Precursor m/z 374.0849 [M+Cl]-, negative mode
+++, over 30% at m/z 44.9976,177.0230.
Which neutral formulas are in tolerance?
C17H17N5OS (+0.3 ppm), C14H18FN5O2S (-3.0 ppm), C12H21NO10 (-3.1 ppm), C12H17F4N5S (+4.2 ppm); 33 CHNOPSFCl formulas within 5 ppm
What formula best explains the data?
C17H17N5OS
Precursor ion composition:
C17H17ClN5OS-
Translate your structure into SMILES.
Cc1cccc(NC(=O)CCSc2nnnn2-c2ccccc2)c1
Instrument:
Orbitrap ID-X
Energy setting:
15% (normalized)
